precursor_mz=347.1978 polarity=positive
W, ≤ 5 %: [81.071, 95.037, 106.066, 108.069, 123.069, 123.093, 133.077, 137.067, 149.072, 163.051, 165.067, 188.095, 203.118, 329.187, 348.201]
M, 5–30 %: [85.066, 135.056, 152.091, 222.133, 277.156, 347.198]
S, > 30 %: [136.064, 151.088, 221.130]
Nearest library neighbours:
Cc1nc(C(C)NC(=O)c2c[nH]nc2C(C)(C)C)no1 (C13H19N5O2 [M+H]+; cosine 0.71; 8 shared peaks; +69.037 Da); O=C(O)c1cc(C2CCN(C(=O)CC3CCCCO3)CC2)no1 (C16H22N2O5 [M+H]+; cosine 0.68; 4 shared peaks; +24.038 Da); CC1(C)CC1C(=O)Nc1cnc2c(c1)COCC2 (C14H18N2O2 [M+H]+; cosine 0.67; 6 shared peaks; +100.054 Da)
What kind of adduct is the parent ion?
[M+H]+
Formulas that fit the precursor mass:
C16H27FN2O5 (+0.4 ppm), C9H27FN8O3S (-1.6 ppm), C18H31ClO4 (-1.6 ppm), C11H28ClFN6O3 (+2.8 ppm), C19H26N2O4 (+3.7 ppm); 39 CHNOPSFCl formulas within 10 ppm
So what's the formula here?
C19H26N2O4
Which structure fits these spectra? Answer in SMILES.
CN1C(=O)C(C)(C)COc2ccc(NC(=O)CC3CCCCO3)cc21
Instrument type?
Bruker timsTOF Pro 2
Energy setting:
20/40/60 eV combined
Collision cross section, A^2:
190.4
